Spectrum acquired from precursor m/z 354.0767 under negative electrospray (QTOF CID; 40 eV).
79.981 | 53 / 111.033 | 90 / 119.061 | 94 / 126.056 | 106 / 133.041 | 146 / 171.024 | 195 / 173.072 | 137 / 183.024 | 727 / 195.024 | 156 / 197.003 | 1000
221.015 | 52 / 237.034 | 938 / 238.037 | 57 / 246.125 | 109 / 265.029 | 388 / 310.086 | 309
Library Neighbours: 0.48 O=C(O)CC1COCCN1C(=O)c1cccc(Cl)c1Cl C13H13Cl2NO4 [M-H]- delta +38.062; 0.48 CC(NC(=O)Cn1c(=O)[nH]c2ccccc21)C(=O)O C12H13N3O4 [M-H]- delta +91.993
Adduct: [M-H]-
Neutral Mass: 355.0838
Candidate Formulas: C14H17N3O6S (+0.5 ppm), C18H9N7O2 (+6.2 ppm), C10H17N3O11 (-6.6 ppm); 111 CHNOPSFCl formulas within 10 ppm
Formula: C14H17N3O6S
Rdbe: 8
Smiles: CN(CC(=O)O)C(=O)C1CC(=O)N(c2cccc(S(N)(=O)=O)c2)C1
